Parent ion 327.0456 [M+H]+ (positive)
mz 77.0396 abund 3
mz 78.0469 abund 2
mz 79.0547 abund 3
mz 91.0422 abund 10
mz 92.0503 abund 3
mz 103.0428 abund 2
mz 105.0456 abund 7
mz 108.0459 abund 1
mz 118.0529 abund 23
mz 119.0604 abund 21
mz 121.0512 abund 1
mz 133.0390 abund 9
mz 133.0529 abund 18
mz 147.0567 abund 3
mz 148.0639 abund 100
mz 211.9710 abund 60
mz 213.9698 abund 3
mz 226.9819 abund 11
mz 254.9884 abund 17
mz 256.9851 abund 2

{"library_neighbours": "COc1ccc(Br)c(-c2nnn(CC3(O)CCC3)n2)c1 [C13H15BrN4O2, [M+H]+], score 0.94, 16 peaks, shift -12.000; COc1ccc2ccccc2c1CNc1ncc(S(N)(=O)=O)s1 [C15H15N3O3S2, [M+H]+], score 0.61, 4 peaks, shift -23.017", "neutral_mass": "326.0378", "formula": "C12H15BrN4O2", "smiles": "CCC(O)Cn1nnc(-c2cc(OC)ccc2Br)n1", "name": "1-[5-(2-bromo-5-methoxyphenyl)-2H-1,2,3,4-tetrazol-2-yl]butan-2-ol", "instrument": "Bruker timsTOF Pro 2", "collision_energy": "40 eV", "ccs": "164.1"}
